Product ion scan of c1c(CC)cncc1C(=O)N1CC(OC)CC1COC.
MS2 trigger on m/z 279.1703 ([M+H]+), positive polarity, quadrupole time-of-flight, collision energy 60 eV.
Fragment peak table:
106.0662 100 C7H8N+
107.0737 64 C7H9N+
77.0397 62 C6H5+
79.0554 38 C6H7+
93.0583 36 C6H7N+
78.0352 19 C5H4N+
80.0506 12 C5H6N+
136.0767 7 C8H10NO+
92.0511 7 C6H6N+
134.0608 5 C8H8NO+
104.0500 4 C7H6N+
91.0555 3 C7H7+
Ion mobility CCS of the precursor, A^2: 169.7
